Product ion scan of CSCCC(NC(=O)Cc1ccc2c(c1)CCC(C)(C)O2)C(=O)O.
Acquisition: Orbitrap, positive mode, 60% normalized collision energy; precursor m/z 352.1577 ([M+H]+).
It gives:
m/e: 56.0495; 61.0106; 104.0528; 119.0492; 133.0319; 133.0648; 157.1012; 175.1118
height: 29; 15; 15; 13; 10; 38; 35; 100
